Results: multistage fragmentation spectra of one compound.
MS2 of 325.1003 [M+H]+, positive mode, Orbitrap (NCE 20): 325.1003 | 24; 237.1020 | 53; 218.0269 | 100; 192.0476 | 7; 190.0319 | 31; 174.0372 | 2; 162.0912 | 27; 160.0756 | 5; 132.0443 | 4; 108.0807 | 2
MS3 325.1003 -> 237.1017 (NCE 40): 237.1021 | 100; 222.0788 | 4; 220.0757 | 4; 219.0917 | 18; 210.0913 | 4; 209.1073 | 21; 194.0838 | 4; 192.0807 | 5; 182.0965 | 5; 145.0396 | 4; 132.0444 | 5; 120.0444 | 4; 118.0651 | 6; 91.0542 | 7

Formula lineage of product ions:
C18H17N2O2S+ -(C3H4OS)-> C15H13N2O+
{"formula": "C18H16N2O2S", "smiles": "Cc1ccc(N2C(=O)CCSC23C(=O)Nc2ccccc23)cc1"}
